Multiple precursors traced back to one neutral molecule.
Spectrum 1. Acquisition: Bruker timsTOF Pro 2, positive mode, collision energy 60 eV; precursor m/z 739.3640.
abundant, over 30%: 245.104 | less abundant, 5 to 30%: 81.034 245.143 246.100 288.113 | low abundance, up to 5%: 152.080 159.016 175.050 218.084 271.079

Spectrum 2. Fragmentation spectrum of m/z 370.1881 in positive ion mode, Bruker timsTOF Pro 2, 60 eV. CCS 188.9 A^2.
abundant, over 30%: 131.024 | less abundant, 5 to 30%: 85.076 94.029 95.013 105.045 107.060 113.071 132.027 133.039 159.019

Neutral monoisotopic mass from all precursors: 369.1784 from 739.3640 as [2M+H]+, 369.1808 from 370.1881 as [M+H]+.
Identify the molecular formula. C19H23N5O3. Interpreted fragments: from the [2M+H]+ precursor, 246.100 C11H12N5O2+, 245.104 C12H13N4O2+, 81.034 C5H5O+. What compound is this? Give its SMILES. CC1CCCC1NC(=O)N1CCN(c2oc(-c3ccco3)nc2C#N)CC1. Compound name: 4-[4-cyano-2-(furan-2-yl)-1,3-oxazol-5-yl]-N-(2-methylcyclopentyl)piperazine-1-carboxamide.
